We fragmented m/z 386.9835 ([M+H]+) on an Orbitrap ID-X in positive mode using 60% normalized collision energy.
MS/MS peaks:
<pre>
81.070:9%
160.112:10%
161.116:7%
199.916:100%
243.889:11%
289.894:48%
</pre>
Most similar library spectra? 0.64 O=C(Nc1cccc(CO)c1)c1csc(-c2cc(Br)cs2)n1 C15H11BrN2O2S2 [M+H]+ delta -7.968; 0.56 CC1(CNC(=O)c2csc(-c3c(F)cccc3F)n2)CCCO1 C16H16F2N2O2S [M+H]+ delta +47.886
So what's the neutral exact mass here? 385.9758
Best-fit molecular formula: C14H15BrN2O2S2
Looking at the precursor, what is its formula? C14H16BrN2O2S2+
Which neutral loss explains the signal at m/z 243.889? C7H13NO2
Assigned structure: CC1(NC(=O)c2csc(-c3ccc(Br)s3)n2)CCOCC1
Putative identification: 2-(5-bromothiophen-2-yl)-N-(4-methyloxan-4-yl)-1,3-thiazole-4-carboxamide
